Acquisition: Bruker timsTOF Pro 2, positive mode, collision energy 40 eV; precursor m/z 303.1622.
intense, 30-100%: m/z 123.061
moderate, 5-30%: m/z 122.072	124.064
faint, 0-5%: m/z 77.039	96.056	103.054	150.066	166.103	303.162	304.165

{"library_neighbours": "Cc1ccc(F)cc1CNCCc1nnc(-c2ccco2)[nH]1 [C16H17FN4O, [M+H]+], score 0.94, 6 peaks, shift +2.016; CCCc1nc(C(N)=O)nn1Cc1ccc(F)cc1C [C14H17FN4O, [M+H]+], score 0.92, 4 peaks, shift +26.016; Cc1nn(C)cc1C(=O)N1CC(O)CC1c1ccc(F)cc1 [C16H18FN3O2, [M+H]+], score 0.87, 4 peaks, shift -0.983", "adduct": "[M+H]+", "formula": "C16H19FN4O", "fragments": "166.103 C10H13FN+; 123.061 C8H8F+; 122.072 C6H8N3+; 103.054 C8H7+", "diagnostic_ions": "77.039 = phenyl", "smiles": "Cc1ccc(F)cc1CN(C)C(=O)C1CCc2nncn2C1", "name": "N-[(5-fluoro-2-methylphenyl)methyl]-N-methyl-5H,6H,7H,8H-[1,2,4]triazolo[4,3-a]pyridine-6-carboxamide"}
